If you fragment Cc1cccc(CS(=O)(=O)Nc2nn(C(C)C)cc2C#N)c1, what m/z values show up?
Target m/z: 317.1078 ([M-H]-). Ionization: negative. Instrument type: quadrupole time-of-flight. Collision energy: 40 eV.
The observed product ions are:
# m/z	Intensity %
90.0093	9
91.0167	3
106.0280	21
106.0405	20
133.0521	100
148.0751	10
CCS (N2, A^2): 178.2
